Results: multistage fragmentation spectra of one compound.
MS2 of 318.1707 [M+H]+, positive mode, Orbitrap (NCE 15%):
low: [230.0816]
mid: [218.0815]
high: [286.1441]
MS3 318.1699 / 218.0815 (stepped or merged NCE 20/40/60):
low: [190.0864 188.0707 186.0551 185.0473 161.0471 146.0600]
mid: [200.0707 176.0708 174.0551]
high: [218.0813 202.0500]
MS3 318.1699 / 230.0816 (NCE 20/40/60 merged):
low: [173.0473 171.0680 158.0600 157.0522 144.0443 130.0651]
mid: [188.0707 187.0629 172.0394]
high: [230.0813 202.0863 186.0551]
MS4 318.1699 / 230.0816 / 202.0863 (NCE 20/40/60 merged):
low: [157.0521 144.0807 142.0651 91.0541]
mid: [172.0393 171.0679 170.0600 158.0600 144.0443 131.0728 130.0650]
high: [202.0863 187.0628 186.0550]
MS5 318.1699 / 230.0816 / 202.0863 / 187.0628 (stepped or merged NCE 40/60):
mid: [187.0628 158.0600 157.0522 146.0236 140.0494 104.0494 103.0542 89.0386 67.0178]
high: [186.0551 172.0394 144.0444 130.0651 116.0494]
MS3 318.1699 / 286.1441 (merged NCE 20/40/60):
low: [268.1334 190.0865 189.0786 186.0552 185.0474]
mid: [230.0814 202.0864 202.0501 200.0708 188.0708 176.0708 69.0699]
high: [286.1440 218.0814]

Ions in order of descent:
C18H24NO4+, minus C6H12O gives C12H12NO3+
C18H24NO4+, minus C5H12O gives C13H12NO3+, minus CO gives C12H12NO2+, minus CH3 gives C11H9NO2+
C18H24NO4+, minus CH4O gives C17H20NO3+
{"formula": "C18H23NO4", "np_class": "Alkaloids; Anthranilic acid alkaloids; Quinoline alkaloids", "smiles": "COc1c2c(nc3occc13)C(CC=C(C)C)(OC)C(O)CC2", "name": "Haplophyllidine", "reported_from": "Haplophyllum acutifolium"}
